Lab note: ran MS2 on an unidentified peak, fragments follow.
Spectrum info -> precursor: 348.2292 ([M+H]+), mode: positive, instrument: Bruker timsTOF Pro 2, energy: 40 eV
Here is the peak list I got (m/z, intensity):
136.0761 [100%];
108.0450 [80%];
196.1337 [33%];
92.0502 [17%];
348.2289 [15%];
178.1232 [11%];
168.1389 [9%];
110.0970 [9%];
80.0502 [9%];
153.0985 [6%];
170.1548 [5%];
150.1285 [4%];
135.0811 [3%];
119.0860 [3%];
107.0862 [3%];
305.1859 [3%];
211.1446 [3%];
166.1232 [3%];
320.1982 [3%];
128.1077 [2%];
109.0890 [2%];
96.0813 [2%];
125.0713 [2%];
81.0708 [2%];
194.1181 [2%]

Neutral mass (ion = [M+H]+): 348.2292 - 1.0073 = 347.2219 Da.
Accurate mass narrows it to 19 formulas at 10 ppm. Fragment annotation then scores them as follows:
C12H29N9OS +1.0 ppm, 85%
C19H29N3O3 +3.0 ppm, 98%
C13H30N7O2P +5.9 ppm, 98%
C12H26FN9O2 +7.4 ppm, 97%
Tied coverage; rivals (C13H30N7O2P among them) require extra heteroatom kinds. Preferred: C19H29N3O3, +3.0 ppm, RDBE 7.
Major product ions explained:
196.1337 C11H18NO2+, loss of C8H12N2O
178.1232 C11H16NO+, loss of C8H14N2O2
168.1389 C10H18NO+, loss of C9H12N2O2
136.0761 C8H10NO+, loss of C11H20N2O2
110.0970 C7H12N+, loss of C12H18N2O3
108.0450 C6H6NO+, loss of C13H24N2O2
92.0502 C6H6N+, loss of C13H24N2O3
Each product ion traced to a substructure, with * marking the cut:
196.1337 *C(=O)C1CCOC1C1CCN(C)CC1
168.1389 *C1CCOC1C1CCN(C)CC1
136.0761 *Cc1cccnc1OCC
110.0970 *C(*)C1CCN(C)CC1
What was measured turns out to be CCOc1ncccc1CNC(=O)C1CCOC1C1CCN(C)CC1, i.e. C19H29N3O3.
